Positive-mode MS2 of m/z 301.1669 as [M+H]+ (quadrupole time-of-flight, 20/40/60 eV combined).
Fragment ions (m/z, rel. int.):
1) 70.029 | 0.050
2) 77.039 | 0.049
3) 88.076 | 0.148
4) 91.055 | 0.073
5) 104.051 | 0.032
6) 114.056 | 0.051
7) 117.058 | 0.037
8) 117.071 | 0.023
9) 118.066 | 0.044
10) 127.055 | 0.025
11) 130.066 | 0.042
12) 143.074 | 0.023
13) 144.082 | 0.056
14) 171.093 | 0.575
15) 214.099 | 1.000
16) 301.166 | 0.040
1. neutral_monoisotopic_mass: 300.1586
2. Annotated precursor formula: C16H21N4O2+
3. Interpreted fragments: 214.099 C12H12N3O+; 171.093 C11H11N2+; 114.056 C5H8NO2+; 88.076 C4H10NO+; 77.039 C6H5+; 70.029 C3H4NO+
4. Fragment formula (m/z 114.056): C5H8NO2+
5. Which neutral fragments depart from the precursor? C4H9NO (morpholine) to 214.099
6. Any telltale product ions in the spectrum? 77.039 = phenyl
7. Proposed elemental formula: C16H20N4O2
8. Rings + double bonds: 9
9. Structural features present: urea, benzene ring, morpholine, pyrazole
10. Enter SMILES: O=C(NCCc1ccn(-c2ccccc2)n1)N1CCOCC1
